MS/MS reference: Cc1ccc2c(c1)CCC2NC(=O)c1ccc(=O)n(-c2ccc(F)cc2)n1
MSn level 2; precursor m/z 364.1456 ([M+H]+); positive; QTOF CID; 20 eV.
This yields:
HIGH (30-100%): [131.086; 234.068; 364.146]
MID (5-30%): [217.042]
CCS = 193.8
